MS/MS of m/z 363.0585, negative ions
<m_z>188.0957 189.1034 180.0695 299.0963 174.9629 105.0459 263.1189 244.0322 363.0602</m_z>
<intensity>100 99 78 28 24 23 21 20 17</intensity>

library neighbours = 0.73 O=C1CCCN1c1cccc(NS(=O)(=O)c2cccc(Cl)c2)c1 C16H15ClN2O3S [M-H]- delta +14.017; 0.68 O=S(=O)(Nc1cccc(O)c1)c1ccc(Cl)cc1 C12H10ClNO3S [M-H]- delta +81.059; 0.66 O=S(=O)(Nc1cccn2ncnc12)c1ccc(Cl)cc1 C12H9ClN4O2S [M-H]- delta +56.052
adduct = [M-H]-
formula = C17H17ClN2O3S
precursor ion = C17H16ClN2O3S-
fragments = 189.1034 C11H13N2O-, 188.0957 C11H12N2O-, 174.9629 C6H4ClO2S-
smiles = C1CCCN(c2ccc(NS(=O)(=O)c3ccccc3Cl)cc2)C1=O
instrument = Orbitrap ID-X
collision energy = NCE 60%
